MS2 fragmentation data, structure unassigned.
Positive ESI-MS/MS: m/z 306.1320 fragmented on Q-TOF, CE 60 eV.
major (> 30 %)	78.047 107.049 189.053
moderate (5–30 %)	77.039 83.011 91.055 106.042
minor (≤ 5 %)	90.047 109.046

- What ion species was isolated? [M+H]+
- State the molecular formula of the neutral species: C14H18F3NO3
- Report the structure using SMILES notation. CN(Cc1ccc(OCC(F)(F)F)cc1)C1COCC1O
